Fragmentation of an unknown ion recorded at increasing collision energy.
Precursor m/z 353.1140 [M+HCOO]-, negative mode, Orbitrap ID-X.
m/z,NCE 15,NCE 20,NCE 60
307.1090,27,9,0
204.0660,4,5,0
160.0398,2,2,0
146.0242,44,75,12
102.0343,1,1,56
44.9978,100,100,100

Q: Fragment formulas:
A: 307.1090 C18H15N2O3-; 146.0242 C8H4NO2-; 102.0343 C7H4N-; 44.9978 CHO2-
Q: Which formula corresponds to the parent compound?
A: C18H16N2O3
Q: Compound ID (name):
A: 2-oxo-2-(phenethylamino)ethyl 3-cyanobenzoate
Q: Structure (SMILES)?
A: N#Cc1cccc(C(=O)OCC(=O)NCCc2ccccc2)c1
